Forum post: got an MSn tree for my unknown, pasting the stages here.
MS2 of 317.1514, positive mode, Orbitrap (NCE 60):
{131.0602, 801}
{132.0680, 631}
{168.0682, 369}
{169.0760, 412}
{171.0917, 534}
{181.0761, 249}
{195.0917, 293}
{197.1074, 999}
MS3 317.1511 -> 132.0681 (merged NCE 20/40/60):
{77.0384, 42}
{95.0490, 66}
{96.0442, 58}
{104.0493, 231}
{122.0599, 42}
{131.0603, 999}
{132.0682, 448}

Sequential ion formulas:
C18H17N6+ -(C10H9N4)-> C8H8N2+
1. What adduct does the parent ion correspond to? [M+H]+
2. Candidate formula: C18H16N6
3. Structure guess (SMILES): c12ncccc1ccc(C1CCN(c3nccc(C#N)n3)CC1)n2
